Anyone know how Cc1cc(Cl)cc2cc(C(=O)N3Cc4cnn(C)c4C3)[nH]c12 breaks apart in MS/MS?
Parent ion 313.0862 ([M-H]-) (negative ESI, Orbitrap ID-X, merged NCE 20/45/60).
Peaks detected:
mz,intensity
313.0859,100
164.0265,51
128.0502,4
189.0217,3
163.0186,3
